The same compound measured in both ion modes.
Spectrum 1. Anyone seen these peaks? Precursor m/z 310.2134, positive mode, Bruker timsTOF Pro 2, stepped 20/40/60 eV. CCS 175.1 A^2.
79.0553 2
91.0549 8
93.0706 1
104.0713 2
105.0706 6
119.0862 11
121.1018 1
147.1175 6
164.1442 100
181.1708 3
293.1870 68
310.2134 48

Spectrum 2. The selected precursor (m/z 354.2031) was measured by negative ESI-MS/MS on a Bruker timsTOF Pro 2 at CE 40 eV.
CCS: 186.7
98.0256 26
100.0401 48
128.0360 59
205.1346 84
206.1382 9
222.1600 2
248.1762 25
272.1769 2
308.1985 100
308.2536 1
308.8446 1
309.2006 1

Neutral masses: 309.2061 from 310.2134 as [M+H]+, 309.2049 from 354.2031 as [M+HCOO]-.
1. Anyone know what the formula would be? C16H27N3O3
2. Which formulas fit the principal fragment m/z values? from the [M+H]+ precursor, 293.1870 C16H25N2O3+, 164.1442 C11H18N+, 147.1175 C11H15+, 119.0862 C9H11+, 105.0706 C8H9+
3. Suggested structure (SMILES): C1C2CC3CC1C(N)(CNC(=O)NC1COCC1O)C(C2)C3
